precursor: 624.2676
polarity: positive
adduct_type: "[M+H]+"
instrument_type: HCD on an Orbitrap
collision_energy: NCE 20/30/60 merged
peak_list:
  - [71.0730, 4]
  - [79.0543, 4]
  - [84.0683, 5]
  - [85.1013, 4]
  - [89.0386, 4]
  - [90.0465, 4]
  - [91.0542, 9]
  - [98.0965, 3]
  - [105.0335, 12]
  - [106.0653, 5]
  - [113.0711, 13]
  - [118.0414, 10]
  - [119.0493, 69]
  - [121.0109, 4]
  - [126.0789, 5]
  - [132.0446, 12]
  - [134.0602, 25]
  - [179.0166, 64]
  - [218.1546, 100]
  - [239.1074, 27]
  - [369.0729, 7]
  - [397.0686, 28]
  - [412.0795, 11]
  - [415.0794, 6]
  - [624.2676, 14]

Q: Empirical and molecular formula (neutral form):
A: C32H41N5O4S2
Q: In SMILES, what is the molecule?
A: COc1cc(C)c(Sc2cnc(NC(=O)c3ccc(CNC(C)C(C)(C)C)cc3)s2)cc1C(=O)N1CCN(C(C)=O)CC1
